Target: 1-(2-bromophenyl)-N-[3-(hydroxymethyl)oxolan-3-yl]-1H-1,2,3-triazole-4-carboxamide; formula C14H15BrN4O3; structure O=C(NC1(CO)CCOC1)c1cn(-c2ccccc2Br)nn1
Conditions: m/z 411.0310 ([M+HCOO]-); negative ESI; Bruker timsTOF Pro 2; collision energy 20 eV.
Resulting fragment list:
- S [over 30%]: 337.0195 365.0272 [C14H14BrN4O3-]
- M [5 to 30%]: 166.0512 169.9603
- W [up to 5%]: 195.9550 313.0630 338.0285
